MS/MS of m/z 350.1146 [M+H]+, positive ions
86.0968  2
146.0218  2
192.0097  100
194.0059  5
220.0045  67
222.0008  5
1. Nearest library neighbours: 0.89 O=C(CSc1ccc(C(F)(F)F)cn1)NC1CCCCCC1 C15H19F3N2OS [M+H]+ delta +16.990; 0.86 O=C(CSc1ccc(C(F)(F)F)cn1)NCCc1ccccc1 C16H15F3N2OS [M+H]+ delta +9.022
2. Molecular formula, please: C14H18F3N3O2S
3. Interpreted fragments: 220.0045 C8H5F3NOS+; 192.0097 C7H5F3NS+
4. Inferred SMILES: CC(C)(C)C(NC(=O)CSc1ccc(C(F)(F)F)cn1)C(N)=O
5. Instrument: Bruker timsTOF Pro 2
6. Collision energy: 40 eV
7. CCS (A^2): 180.3
